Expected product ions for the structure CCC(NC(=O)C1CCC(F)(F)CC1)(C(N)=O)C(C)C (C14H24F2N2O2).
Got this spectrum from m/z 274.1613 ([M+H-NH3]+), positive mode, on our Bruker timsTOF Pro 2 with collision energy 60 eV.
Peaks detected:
# ProductMz|I [%]|assignment
70.0653|11|C4H8N+
71.0730|14|C4H9N+
77.0389|56|C6H5+
79.0545|84|C6H7+
83.0858|8|C6H11+
85.0889|5|C5H11N+
97.0452|2|C6H6F+
99.0608|100|C6H8F+
100.1125|55|C6H14N+
